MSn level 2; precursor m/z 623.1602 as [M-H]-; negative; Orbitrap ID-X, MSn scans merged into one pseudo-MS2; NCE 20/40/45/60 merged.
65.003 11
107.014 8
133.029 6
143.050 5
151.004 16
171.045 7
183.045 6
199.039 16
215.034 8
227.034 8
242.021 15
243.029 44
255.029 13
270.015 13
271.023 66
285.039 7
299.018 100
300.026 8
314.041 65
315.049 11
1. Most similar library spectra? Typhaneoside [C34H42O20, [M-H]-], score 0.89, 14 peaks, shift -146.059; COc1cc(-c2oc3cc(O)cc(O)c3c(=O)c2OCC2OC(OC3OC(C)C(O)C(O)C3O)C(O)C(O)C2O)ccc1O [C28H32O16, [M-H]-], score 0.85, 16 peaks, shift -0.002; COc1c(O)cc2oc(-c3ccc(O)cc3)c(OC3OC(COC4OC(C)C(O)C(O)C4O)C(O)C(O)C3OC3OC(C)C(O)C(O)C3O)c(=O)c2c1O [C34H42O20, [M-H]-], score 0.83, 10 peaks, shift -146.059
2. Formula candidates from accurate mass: C21H34F6O12S (-0.1 ppm), C28H32O16 (-2.5 ppm), C36H27ClF6O (+3.2 ppm), C21H39ClF5N2O5PS2 (+4.5 ppm); 526 CHNOPSFCl formulas within 5 ppm
3. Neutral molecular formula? C28H32O16
4. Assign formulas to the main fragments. 315.049 C16H11O7-, 314.041 C16H10O7-, 299.018 C15H7O7-, 271.023 C14H7O6-, 270.015 C14H6O6-, 255.029 C14H7O5-, 151.004 C7H3O4-, 65.003 C4HO-
5. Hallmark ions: 151.004 = flavonoid A-ring RDA ion (1,3A-)
6. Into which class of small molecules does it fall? Flavonoids / Flavonoid glycosides
7. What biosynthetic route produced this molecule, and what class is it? Shikimates and Phenylpropanoids; Flavonoids; Flavonols
8. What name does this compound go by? Isorhamnetin 3-neohesperidoside
9. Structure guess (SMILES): COc1cc(-c2oc3cc(O)cc(O)c3c(=O)c2OC2OC(CO)C(O)C(O)C2OC2OC(C)C(O)C(O)C2O)ccc1O
10. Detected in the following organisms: Calendula officinalis, Zea mays
